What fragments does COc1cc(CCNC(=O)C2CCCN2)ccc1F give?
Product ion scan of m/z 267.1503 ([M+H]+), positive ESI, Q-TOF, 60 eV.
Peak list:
* m/z 68.050, ab 5, id C4H6N+
* m/z 70.065, ab 100, id C4H8N+
* m/z 77.039, ab 3, id C6H5+
* m/z 103.055, ab 4, id C8H7+
* m/z 109.046, ab 6, id C7H6F+
* m/z 138.048, ab 6, id C8H7FO+
CCS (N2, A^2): 156.2
